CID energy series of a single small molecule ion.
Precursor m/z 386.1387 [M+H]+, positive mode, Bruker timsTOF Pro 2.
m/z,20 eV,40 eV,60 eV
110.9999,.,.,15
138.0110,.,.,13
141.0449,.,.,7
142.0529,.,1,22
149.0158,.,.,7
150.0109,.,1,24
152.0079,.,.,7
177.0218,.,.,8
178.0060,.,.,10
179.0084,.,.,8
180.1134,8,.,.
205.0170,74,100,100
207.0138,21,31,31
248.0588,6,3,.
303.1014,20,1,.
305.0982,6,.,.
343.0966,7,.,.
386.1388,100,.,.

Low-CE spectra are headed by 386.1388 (C19H21ClN5O2+); high-CE spectra are headed by 205.0170 (C10H6ClN2O+).
Question: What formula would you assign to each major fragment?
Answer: 303.1014 C15H16ClN4O+; 205.0170 C10H6ClN2O+; 142.0529 C9H6N2+; 110.9999 C6H4Cl+
Question: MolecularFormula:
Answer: C19H20ClN5O2
Question: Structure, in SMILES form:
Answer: Cc1cc(CN2CCN(C(=O)c3cnn(-c4cccc(Cl)c4)c3)CC2)no1
